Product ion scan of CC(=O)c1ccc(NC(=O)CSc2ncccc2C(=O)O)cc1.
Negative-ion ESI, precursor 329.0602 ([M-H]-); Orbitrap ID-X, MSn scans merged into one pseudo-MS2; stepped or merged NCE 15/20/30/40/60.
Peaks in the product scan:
71.9675  0.26 = C2OS- / 92.0503  0.04 = C6H6N- / 108.0040  0.37 = C6H4S- / 110.0069  0.65 = C5H4NS- / 119.0502  0.05 = C8H7O-
122.0071  0.05 = C6H4NS- / 124.0226  0.08 = C6H6NS- / 134.0608  0.21 = C8H8NO- / 135.9989  0.06 = C7H4OS- / 150.0018  1.00 = C7H4NOS-
151.0222  0.53 = C8H7OS- / 163.0223  0.06 / 165.0382  0.42 / 167.0614  0.04 / 168.0692  0.22
191.0172  0.16 = C10H7O2S- / 209.0718  0.05 / 211.0875  0.70 / 285.0697  0.57 = C15H13N2O2S- / 329.0593  0.05 = C16H13N2O4S-
